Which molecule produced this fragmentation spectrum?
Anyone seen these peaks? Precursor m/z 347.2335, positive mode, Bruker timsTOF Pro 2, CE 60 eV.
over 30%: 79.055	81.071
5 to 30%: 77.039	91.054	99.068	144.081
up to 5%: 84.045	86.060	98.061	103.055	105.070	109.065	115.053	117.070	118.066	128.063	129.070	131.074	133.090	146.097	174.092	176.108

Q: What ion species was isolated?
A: [M+H]+
Q: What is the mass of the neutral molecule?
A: 346.2256
Q: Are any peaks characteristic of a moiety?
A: 91.054 = benzyl/tropylium, 77.039 = phenyl
Q: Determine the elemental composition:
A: C20H30N2O3
Q: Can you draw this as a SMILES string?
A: CN(CC1OCCN(C)C1c1ccccc1)C(=O)C1CCC(O)CC1
